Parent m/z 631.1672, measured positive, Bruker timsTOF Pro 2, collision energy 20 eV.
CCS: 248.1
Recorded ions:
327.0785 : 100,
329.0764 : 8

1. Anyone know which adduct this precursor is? [2M+Na]+
2. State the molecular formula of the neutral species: C15H16N2O3S
